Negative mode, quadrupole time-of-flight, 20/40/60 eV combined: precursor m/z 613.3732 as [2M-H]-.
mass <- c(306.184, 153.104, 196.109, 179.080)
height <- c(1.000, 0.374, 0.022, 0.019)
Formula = C16H25N3O3
Groups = amide, alcohol, pyrazole
Smiles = CC(C)Cn1[nH]c(CC(=O)NC2CC(O)C23CCC3)cc1=O
